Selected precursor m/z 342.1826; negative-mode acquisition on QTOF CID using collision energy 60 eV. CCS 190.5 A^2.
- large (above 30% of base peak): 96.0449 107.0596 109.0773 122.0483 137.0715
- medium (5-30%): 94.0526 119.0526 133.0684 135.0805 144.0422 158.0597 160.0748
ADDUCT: [M-H]-
FORMULA: C19H25N3O3
FRAGMENTS: 137.0715 C7H9N2O-; 109.0773 C6H9N2-; 96.0449 C5H6NO-
SMILES: Cc1n[nH]c(C)c1C1COCCN1C(=O)c1ccc(C(C)C)cc1O
